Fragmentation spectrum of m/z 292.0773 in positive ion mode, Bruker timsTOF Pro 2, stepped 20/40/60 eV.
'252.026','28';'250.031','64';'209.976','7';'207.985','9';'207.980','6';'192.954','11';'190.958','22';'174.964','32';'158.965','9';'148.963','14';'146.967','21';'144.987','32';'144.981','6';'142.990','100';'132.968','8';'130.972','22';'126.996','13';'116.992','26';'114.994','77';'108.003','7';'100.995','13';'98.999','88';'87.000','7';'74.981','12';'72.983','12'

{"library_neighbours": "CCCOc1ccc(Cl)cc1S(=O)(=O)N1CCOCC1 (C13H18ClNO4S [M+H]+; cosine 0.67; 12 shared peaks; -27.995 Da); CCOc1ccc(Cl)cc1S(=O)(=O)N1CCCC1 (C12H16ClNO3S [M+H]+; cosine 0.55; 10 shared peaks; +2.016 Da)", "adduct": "[M+H]+", "neutral_mass": "291.0696", "candidate_formulas": "C12H18ClNO3S (+1.5 ppm), C8H8F3N7O2 (+3.0 ppm), C10H17N3O3S2 (-3.8 ppm), C8H16F3N3OS2 (+4.6 ppm), C12H12F3NO4 (-6.2 ppm); 46 CHNOPSFCl formulas within 10 ppm", "formula": "C12H18ClNO3S", "groups": "sulfonamide; benzene ring; aryl chloride", "smiles": "CCCNS(=O)(=O)c1cc(Cl)ccc1OCCC"}
